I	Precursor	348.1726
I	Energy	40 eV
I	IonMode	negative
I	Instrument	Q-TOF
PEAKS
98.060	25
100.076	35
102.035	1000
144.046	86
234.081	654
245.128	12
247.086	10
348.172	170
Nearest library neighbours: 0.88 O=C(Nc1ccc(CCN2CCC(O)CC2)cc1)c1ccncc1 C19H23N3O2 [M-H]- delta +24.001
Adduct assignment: [M-H]-
What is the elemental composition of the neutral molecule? C21H23N3O2
Key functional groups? amide, alcohol, tertiary amine, nitrile, benzene ring, piperidine
Which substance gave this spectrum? 4-cyano-N-{4-[2-(4-hydroxypiperidin-1-yl)ethyl]phenyl}benzamide
Putative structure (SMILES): N#Cc1ccc(C(=O)Nc2ccc(CCN3CCC(O)CC3)cc2)cc1
